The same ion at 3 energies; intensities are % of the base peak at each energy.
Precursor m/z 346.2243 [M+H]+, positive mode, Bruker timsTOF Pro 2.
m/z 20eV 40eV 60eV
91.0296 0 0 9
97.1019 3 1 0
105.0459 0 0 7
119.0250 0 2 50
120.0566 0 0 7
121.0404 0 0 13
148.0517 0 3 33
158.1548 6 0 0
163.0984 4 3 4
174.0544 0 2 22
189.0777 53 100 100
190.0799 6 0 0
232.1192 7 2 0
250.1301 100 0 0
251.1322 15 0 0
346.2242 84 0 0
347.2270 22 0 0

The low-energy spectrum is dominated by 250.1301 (C11H16N5O2+), the high-energy spectrum by 189.0777 (C9H9N4O+).
Label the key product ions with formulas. 250.1301 C11H16N5O2+; 189.0777 C9H9N4O+
What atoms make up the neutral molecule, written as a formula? C18H27N5O2
Suggested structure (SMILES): Cc1nn(C)c2ncc(NC(=O)NCCOC3CCCCC3C)cc12
